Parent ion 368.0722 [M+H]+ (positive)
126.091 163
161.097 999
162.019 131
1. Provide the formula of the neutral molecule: C17H18ClNO4S
2. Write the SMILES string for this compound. Cc1cc(Cl)cc2c1N(C(=O)c1ccc(CS(C)(=O)=O)o1)CCC2
3. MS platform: Bruker timsTOF Pro 2
4. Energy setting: 20 eV
5. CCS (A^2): 191.4
